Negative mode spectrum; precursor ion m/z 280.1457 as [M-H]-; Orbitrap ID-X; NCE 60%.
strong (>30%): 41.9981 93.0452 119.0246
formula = C17H19N3O
precursor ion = C17H18N3O-
fragments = 119.0246 C6H3N2O-; 93.0452 C5H5N2-; 41.9981 CNO-
diagnostic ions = 41.9981 = cyanate
smiles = N1(C(=O)Nc2ccncc2)CCC(Cc2ccccc2)C1
